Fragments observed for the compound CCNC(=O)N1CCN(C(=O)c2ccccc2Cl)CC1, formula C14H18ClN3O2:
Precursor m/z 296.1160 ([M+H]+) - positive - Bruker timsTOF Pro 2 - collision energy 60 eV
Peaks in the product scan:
strong (>30%): 111.000 [C6H4Cl+] 138.995 [C7H4ClO+]
medium (5-30%): 75.023 [C6H3+] 74.015 [C6H2+]
weak (<5%): 141.000
CCS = 165.2
